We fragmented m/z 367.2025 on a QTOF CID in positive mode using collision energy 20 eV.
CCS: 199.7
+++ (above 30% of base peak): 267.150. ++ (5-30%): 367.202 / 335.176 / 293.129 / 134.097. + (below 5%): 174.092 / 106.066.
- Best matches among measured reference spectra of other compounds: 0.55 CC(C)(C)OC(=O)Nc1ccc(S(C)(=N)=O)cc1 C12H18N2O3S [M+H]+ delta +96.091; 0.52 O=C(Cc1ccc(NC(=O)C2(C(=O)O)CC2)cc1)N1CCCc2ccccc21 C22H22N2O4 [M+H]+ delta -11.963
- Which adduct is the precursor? [M+H]+
- Formula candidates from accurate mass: C19H27FN2O4 (-0.7 ppm), C22H26N2O3 (+2.4 ppm), C19H27F5O (-8.1 ppm), C12H27ClF4N6 (+8.3 ppm), C16H31FN2O4S (-9.9 ppm); 50 CHNOPSFCl formulas within 10 ppm
- Identify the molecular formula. C22H26N2O3
- Assign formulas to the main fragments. 335.176 C21H23N2O2+; 293.129 C18H17N2O2+; 267.150 C17H19N2O+
- Which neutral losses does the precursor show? CH4O (methanol) to 335.176
- Contained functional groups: amide; methoxy; benzene ring
- Structure, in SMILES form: c1cc(CC(=O)N2CCCc3ccccc32)ccc1NC(=O)CC(C)OC
